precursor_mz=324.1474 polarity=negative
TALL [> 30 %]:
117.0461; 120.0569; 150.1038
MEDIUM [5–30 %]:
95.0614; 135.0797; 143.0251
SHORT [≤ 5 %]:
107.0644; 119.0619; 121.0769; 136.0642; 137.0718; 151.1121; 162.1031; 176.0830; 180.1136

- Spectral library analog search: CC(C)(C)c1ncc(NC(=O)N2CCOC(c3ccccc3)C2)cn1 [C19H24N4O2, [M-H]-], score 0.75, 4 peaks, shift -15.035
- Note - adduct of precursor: [M-H]-
- What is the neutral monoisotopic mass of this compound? 325.1539
- Provide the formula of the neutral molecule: C17H19N5O2
- Key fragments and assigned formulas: 150.1038 C8H12N3-; 120.0569 C6H6N3-; 117.0461 C7H5N2-
- SMILES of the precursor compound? n1[nH]c(C)c(C2COCCN2C(=O)Nc2ccc(C#N)cc2)c1C
- MS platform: Bruker timsTOF Pro 2
- Which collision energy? 40 eV
- CCS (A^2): 180.5
